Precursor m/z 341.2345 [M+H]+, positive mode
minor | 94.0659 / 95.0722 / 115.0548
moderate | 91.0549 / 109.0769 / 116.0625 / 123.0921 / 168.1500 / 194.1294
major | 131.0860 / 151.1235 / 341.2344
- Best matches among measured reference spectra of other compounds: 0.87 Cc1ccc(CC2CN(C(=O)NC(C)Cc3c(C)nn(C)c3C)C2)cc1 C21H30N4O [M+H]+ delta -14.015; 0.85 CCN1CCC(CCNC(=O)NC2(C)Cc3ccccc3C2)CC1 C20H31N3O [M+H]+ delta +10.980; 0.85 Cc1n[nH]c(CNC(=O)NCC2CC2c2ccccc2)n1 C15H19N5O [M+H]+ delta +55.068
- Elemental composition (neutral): C20H28N4O
- Key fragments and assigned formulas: 194.1294 C10H16N3O+; 151.1235 C9H15N2+; 131.0860 C10H11+; 123.0921 C7H11N2+; 91.0549 C7H7+
- Proposed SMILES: Cc1nn(C)c(C)c1CC(C)NC(=O)NCc1ccc(C2CC2)cc1
- MS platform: Bruker timsTOF Pro 2
- CE: 20/40/60 eV combined
- Collision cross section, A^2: 175.8
